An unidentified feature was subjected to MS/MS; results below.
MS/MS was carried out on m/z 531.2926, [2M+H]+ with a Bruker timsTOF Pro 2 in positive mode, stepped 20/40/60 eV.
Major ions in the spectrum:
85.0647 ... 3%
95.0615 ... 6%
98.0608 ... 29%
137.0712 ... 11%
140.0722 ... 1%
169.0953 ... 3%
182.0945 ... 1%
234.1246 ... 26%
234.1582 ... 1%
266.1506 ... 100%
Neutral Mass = 265.1426
Formula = C13H19N3O3
Smiles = COC1(c2noc(CC3CCCC(=O)N3)n2)CCC1
